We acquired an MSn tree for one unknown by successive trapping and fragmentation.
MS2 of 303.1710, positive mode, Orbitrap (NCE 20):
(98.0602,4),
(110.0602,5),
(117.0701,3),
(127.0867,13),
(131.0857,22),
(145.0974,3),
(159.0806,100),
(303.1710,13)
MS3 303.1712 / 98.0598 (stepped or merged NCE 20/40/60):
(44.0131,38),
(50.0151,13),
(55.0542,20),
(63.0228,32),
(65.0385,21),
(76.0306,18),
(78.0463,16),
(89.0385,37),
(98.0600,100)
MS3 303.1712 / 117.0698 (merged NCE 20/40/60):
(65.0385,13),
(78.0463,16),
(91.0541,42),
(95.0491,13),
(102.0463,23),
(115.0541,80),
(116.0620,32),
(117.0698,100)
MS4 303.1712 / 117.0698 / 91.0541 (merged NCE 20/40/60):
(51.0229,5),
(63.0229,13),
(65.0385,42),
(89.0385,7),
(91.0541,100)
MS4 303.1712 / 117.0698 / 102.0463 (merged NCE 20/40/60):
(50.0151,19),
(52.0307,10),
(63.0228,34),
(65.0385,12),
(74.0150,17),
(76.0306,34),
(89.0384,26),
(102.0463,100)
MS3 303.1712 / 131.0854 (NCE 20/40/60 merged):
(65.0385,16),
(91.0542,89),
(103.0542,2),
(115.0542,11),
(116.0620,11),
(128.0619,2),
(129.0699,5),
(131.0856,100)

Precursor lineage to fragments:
C17H23N2O3+, minus C12H15NO2 gives C5H8NO+
C17H23N2O3+, minus C8H14N2O3 gives C9H9+, minus C2H2 gives C7H7+
C17H23N2O3+, minus C8H14N2O3 gives C9H9+, minus CH3 gives C8H6+
C17H23N2O3+, minus C7H12N2O3 gives C10H11+
- How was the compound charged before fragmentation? [M+H]+
- Formula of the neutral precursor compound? C17H22N2O3
- Structural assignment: NC(=O)C1(O)CCN(C(=O)C2(Cc3ccccc3)CC2)CC1
